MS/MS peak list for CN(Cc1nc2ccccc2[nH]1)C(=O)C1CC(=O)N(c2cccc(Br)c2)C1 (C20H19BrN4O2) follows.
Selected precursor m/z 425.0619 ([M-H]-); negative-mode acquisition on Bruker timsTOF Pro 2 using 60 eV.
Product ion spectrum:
mz 78.9193 intens 40 = Br-
mz 84.0457 intens 10 = C4H6NO-
mz 112.0403 intens 67 = C5H6NO2-
mz 117.0454 intens 43 = C7H5N2-
mz 124.0398 intens 5 = C6H6NO2-
mz 130.0542 intens 100 = C8H6N2-
mz 142.0415 intens 7 = C8H4N3-
mz 158.0710 intens 17
mz 160.0879 intens 75 = C9H10N3-
mz 169.9591 intens 8
mz 239.0701 intens 21 = C13H9N3O2-
mz 254.0904 intens 4
